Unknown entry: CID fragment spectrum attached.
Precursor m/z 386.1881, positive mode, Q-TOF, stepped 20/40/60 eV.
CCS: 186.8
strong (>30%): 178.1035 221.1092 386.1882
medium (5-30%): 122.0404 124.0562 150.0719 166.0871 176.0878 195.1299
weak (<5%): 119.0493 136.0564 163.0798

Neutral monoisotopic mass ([M+H]+): 386.1881 - 1.0073 = 385.1808 Da
Taking C21H24FN3O3 from the 75 candidates at 10 ppm (+1.7 ppm error, RDBE 11).
Taking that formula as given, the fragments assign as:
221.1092 C12H14FN2O+, loss of C9H11NO2
195.1299 C11H16FN2+, loss of C10H9NO3
178.1035 C11H13FN+, loss of C10H12N2O3
176.0878 C11H11FN+, loss of C10H14N2O3
150.0719 C9H9FN+, loss of C12H16N2O3
124.0562 C7H7FN+, loss of C14H18N2O3
122.0404 C7H5FN+, loss of C14H20N2O3
Taken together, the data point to 1-[(2,3-dihydro-1,4-benzodioxin-2-yl)methyl]-3-[1-(4-fluorophenyl)piperidin-4-yl]urea (C21H24FN3O3; O=C(NCC1COc2ccccc2O1)NC1CCN(c2ccc(F)cc2)CC1).
Note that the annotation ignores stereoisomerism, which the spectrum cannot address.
